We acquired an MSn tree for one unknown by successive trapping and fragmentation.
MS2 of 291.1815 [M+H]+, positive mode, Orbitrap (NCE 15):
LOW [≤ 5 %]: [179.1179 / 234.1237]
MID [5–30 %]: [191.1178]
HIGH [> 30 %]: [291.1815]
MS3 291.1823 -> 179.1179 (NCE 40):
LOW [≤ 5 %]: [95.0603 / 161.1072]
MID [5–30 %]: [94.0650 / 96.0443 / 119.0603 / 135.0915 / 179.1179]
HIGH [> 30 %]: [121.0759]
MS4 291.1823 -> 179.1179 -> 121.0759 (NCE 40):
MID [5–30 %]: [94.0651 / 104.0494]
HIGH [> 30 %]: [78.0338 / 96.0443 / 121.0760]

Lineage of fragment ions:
C15H23N4O2+ -(C5H8N2O)-> C10H15N2O+ -(C3H6O)-> C7H9N2+
Formula: C15H22N4O2
Smiles: c1cc(CNC(=O)NC2CC2)cnc1N1CCOC(C)C1
